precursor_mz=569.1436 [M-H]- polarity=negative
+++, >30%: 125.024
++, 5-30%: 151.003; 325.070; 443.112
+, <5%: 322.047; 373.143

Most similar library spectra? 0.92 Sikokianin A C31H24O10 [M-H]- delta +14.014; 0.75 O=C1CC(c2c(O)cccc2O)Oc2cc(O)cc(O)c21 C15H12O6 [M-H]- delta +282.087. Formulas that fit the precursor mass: C28H22N6O8 (+1.7 ppm), C14H30ClF6N8O3PS (+3.0 ppm), C32H26O10 (-3.0 ppm), C16H28FN10O8PS (-4.4 ppm); 391 CHNOPSFCl formulas within 5 ppm. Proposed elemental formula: C32H26O10. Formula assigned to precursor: C32H25O10-. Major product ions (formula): 443.112 C26H19O7-; 325.070 C18H13O6-; 322.047 C18H10O6-; 151.003 C7H3O4-; 125.024 C6H5O3-. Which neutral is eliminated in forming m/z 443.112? C6H6O3. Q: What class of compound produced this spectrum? Flavonoids / Biflavonoids and polyflavonoids. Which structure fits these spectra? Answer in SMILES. COc1ccc(C2Oc3cc(O)cc(O)c3C(=O)C2C2C(=O)c3c(O)cc(O)cc3OC2c2ccc(OC)cc2)cc1. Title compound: (-)-CHAMAEJASMENIN B. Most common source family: Thymelaeaceae. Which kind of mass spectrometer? Orbitrap ID-X. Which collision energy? NCE 30.
